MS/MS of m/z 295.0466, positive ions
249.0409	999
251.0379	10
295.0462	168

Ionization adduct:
[M+H]+
Formula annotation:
C11H10ClF3N2O2
What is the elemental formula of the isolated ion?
C11H11ClF3N2O2+
Which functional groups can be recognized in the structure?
carboxylic acid, pyridine, pyrrolidine, trifluoromethyl, aryl chloride
In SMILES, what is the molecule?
O=C(O)C1CCCN1c1ncc(C(F)(F)F)cc1Cl
What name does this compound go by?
1-[3-chloro-5-(trifluoromethyl)pyridin-2-yl]-pyrrolidine-2-carboxylic acid
MS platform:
Bruker timsTOF Pro 2
Collision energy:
20 eV
